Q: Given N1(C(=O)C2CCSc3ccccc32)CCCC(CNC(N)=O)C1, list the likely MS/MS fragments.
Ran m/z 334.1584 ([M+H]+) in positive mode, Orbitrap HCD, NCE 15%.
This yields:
Low (0-5%) at m/z 291.1535 [C16H23N2OS+].
Mid (5-30%) at m/z 177.0372 [C10H9OS+] / 334.1588 [C17H24N3O2S+].
High (30-100%) at m/z 317.1326 [C17H21N2O2S+] / 149.0421 [C9H9S+].
